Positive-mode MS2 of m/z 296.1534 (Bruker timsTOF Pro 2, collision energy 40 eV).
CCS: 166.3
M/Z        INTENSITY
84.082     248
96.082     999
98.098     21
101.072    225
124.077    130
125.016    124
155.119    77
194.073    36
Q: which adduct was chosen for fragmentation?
[M+H]+
Formulas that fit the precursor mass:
C15H22ClN3O (+3.3 ppm), C8H16F3N9 (-6.6 ppm), C11H26N3O2PS (-7.5 ppm), C18H18FN3 (-8.0 ppm), C8H19ClFN9 (+8.6 ppm); 19 CHNOPSFCl formulas within 10 ppm
Give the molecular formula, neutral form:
C15H22ClN3O
Assigned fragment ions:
101.072 C4H9N2O+; 96.082 C6H10N+; 84.082 C5H10N+
Hallmark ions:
125.016 = chlorobenzyl; 84.082 = tetrahydropyridinium (piperidine type)
Detected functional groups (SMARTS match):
amide; secondary amine; tertiary amine; benzene ring; piperidine; aryl chloride
Any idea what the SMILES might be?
CNC(=O)CN1CCC(NCc2ccccc2Cl)CC1
What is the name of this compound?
2-(4-{[(2-chlorophenyl)methyl]amino}piperidin-1-yl)-N-methylacetamide
